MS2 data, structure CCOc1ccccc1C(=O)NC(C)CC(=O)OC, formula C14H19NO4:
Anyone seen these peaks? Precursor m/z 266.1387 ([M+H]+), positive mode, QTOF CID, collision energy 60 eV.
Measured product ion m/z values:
m/z;INTENSITY;annotation
65.039;46;C5H5+
77.038;35;C6H5+
89.039;41;C7H5+
91.054;11;C7H7+
93.034;84;C6H5O+
103.054;24;C8H7+
121.029;100;C7H5O2+
131.049;22;C9H7O+
Collision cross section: 158.2
